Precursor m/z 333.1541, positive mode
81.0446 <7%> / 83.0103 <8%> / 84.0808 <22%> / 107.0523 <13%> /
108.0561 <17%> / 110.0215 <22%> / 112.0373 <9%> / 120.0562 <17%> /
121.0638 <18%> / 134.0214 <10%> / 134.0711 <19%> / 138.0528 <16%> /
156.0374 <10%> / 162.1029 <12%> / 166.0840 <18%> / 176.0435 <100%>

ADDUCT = [M+H]+
CANDIDATE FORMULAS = C14H19F3N4O2 (+2.4 ppm), C12H24N6OS2 (+4.6 ppm), C8H22ClFN8O3 (-5.8 ppm), C9H17F5N8 (-8.5 ppm); 52 CHNOPSFCl formulas within 10 ppm
FORMULA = C14H19F3N4O2
DIAGNOSTIC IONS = 84.0808 = tetrahydropyridinium (piperidine type)
SMILES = CCOC(=O)c1nccc(N2CCCC(NCC(F)(F)F)C2)n1
INSTRUMENT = Bruker timsTOF Pro 2
COLLISION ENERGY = 60 eV
CCS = 166.7
